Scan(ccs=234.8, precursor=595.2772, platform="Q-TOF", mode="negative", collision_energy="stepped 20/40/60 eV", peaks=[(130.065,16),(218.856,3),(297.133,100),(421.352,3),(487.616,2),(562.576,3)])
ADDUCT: [2M-H]-
FORMULA: C16H18N4O2
FRAGMENTS: 130.065 C9H8N-
RDBE: 10
SMILES: Cc1ccc2cc(C(=O)NCc3cnn(CCO)c3)[nH]c2c1
